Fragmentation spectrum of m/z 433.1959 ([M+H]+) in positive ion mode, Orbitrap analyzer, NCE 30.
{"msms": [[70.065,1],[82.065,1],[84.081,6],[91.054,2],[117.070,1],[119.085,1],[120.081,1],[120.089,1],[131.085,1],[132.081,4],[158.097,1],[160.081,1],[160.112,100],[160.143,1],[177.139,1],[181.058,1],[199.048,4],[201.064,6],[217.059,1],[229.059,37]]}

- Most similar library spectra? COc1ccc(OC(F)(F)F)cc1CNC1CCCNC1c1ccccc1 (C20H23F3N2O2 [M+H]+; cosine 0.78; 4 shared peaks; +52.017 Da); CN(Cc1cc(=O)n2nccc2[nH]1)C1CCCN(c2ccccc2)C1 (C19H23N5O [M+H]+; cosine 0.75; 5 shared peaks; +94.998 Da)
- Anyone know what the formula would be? C21H23F3N6O
- Which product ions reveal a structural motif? 91.054 = benzyl/tropylium; 84.081 = tetrahydropyridinium (piperidine type)
- Structure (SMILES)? n1nnn(-c2ccc(OC)c(CNC3CCCNC3c3ccccc3)c2)c1C(F)(F)F
- Name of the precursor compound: Vofopitant
